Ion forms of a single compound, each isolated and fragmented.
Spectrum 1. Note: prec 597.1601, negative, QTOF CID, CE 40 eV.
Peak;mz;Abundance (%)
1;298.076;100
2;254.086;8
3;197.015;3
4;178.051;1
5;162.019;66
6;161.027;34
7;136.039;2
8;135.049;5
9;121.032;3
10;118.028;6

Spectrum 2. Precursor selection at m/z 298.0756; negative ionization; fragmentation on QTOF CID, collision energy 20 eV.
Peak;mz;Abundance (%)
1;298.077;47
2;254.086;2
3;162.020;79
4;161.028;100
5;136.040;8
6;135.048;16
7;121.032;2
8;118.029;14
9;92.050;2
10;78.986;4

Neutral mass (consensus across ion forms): 299.0837 from 597.1601 as [2M-H]-; 299.0829 from 298.0756 as [M-H]-
Molecular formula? C13H17NO5S. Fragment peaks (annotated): from the [M-H]- precursor, 162.020 C8H4NO3-; 161.028 C6H9O3S-; 136.040 C7H6NO2-; 135.048 C5H11O2S-; 118.029 C7H4NO-. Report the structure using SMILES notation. c1c(NC(=O)CS(=O)(=O)C(C)(C)C)cccc1C(=O)O.
